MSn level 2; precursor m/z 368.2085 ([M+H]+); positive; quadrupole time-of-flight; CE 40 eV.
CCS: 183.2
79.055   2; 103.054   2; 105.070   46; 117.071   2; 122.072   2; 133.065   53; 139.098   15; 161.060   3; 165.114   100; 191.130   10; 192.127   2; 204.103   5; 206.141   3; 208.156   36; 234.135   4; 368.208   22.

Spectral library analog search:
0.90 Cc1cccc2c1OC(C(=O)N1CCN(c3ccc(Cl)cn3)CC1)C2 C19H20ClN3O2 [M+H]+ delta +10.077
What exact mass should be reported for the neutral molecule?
367.2008
What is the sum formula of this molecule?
C20H25N5O2
What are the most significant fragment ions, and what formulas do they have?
234.135 C11H16N5O+, 208.156 C10H18N5+, 204.103 C12H14NO2+, 191.130 C10H15N4+, 165.114 C8H13N4+, 139.098 C6H11N4+, 133.065 C9H9O+, 105.070 C8H9+
Q: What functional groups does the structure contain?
amide, benzene ring, piperazine, pyrimidine
Structure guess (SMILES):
c1(N2CCN(C(=O)C3Cc4cccc(C)c4O3)CC2)ccnc(N(C)C)n1
